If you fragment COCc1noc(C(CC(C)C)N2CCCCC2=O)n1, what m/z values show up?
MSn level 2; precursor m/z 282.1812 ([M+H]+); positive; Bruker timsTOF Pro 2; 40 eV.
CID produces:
data:
  - [82.0658, 91]
  - [84.0815, 1000]
  - [98.0973, 433]
  - [100.0762, 392]
  - [112.0763, 977]
  - [124.1125, 22]
  - [126.0919, 334]
  - [140.1438, 149]
  - [168.1389, 439]
